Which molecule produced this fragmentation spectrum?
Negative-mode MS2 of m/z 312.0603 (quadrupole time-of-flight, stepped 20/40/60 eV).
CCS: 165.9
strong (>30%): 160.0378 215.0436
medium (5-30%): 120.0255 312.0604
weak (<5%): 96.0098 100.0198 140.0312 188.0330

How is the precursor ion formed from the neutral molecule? [M-H]-
Determine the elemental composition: C13H10F3N3O3
Can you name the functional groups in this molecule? amide; benzene ring; trifluoromethyl
Suggested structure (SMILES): O=C(Cn1[nH]c(=O)ccc1=O)Nc1cccc(C(F)(F)F)c1
